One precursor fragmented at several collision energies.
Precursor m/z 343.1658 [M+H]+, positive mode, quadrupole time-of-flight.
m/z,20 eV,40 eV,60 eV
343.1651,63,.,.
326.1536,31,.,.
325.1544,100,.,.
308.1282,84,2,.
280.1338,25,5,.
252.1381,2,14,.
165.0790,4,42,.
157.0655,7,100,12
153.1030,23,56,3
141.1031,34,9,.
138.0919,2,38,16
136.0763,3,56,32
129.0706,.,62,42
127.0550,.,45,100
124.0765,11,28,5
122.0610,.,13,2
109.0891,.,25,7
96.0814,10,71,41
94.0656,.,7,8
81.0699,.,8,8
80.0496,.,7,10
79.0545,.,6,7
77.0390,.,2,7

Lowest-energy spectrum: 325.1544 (C19H21N2O3+) on top. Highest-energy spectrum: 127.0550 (C10H7+) on top.
Give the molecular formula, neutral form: C19H22N2O4. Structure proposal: NC(=O)CC1(O)CCCN(C(=O)COc2ccc3ccccc3c2)C1.
